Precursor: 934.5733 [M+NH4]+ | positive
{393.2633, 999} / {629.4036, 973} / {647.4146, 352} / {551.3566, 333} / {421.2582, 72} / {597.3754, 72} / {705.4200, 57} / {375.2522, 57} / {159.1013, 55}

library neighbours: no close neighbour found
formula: C47H80O17
fragments: 705.4200 C39H61O11+, 647.4146 C37H59O9+, 551.3566 C31H51O8+, 421.2582 C24H37O6+, 393.2633 C23H37O5+, 159.1013 C8H15O3+
rdbe: 8
class: Organic oxygen compounds / Organooxygen compounds
np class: Polyketides > Polyethers
smiles: COC1CC(OC2CC(C3OC(C)(O)C(C)CC3C)OC2C2(C)CCC(C3(C)CCC4(CC(O)C(C)C(C(C)C5OC(O)(CC(=O)O)C(C)C(OC)C5OC)O4)O3)O2)OC(C)C1OC
name: Maduramicin
instrument: Orbitrap ID-X
collision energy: NCE 15%
